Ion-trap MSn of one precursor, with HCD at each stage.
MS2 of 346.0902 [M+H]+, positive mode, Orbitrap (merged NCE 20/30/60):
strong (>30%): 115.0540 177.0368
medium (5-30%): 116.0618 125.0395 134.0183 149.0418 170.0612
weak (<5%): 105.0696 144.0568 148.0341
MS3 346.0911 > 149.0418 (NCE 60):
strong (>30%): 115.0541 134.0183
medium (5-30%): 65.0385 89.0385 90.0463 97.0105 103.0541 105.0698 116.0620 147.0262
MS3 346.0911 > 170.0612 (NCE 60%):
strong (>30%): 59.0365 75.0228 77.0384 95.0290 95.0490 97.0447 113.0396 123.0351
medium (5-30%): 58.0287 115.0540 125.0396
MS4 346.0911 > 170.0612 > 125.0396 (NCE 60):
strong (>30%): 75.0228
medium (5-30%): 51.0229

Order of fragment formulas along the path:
C18H17FNO3S+ -(C9H8FNO3)-> C9H9S+
C18H17FNO3S+ -(C10H8OS)-> C8H9FNO2+ -(CH3NO)-> C7H6FO+
- Which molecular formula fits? C18H16FNO3S
- SMILES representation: O=C(COc1ccccc1F)NCCc1ccc(-c2ccoc2)s1
